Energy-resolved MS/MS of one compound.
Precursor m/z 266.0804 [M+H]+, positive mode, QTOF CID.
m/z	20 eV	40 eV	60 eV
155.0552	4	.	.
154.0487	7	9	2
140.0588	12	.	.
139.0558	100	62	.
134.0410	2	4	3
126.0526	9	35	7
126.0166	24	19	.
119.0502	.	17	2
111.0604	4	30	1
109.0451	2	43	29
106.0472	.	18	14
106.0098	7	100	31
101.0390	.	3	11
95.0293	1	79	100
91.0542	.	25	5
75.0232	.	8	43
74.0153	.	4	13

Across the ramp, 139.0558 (C8H8FO+) is the base peak at the low end and 95.0293 (C6H4F+) at the high end.
Assigned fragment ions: 139.0558 C8H8FO+; 126.0526 C4H7F3N+; 126.0166 C3H3F3NO+; 111.0604 C7H8F+; 109.0451 C7H6F+; 106.0472 C4H6F2N+; 106.0098 C3H2F2NO+; 101.0390 C8H5+
Molecular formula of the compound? C11H11F4NO2
What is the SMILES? CC(Oc1cccc(F)c1)C(=O)NCC(F)(F)F
